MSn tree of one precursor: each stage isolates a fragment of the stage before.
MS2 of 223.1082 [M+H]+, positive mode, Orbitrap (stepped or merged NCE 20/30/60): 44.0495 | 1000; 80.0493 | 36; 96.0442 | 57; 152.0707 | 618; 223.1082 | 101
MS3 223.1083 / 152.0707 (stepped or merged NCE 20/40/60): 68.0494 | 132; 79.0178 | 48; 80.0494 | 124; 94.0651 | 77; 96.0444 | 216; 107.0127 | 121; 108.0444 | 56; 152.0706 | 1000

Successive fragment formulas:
C11H15N2O3+, minus C3H5NO gives C8H10NO2+
- Predicted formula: C11H14N2O3
- Translate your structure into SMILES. CNCC(=O)Nc1ccc2c(c1)OCCO2
